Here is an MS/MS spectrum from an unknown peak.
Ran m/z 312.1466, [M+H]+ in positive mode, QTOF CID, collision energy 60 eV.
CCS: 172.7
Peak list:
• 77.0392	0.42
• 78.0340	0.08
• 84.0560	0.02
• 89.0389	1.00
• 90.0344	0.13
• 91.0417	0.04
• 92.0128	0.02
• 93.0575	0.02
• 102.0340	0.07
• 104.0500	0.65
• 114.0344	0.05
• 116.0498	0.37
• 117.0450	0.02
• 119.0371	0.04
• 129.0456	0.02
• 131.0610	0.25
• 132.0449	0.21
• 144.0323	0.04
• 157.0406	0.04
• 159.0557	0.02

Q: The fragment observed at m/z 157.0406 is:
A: C9H5N2O+
Q: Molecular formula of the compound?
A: C16H17N5O2
Q: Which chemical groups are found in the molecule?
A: amide; pyridine; pyrazole
Q: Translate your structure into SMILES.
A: CC(C)c1noc2nc(C3CC3)cc(C(=O)Nc3cc[nH]n3)c12
Q: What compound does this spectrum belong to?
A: 6-cyclopropyl-3-(propan-2-yl)-N-(1H-pyrazol-3-yl)-[1,2]oxazolo[5,4-b]pyridine-4-carboxamide
